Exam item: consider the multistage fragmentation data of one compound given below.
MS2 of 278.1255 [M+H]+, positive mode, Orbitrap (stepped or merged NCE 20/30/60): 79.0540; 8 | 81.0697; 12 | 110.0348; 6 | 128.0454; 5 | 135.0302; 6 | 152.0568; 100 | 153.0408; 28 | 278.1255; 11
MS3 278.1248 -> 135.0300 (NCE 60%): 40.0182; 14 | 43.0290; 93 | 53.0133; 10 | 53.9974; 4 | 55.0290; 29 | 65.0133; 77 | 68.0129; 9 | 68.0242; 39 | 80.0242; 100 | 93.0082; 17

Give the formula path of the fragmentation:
C12H16N5O3+ -(C7H13NO2)-> C5H3N4O+
Question: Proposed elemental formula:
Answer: C12H15N5O3
Question: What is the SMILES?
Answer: C=C1C(CO)C(O)CC1n1cnc2c(=O)nc(N)[nH]c21
Question: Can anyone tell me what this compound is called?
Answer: Entecavir
